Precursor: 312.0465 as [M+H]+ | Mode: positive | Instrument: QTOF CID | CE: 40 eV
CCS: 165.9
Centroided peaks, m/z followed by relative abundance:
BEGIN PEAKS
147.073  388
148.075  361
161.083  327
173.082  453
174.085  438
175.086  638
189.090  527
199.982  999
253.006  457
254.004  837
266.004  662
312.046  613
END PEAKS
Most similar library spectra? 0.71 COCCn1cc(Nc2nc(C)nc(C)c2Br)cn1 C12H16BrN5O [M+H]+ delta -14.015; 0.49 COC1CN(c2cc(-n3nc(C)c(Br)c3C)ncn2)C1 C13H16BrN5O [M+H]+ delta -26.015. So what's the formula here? C11H14BrN5O. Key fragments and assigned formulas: 266.004 C9H9BrN5+; 254.004 C8H9BrN5+; 173.082 C9H9N4+. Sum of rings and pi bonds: 7. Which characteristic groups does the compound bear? methoxy, pyrazole, pyrimidine, aryl bromide. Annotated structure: COCCn1cc(Nc2ncnc(C)c2Br)cn1.
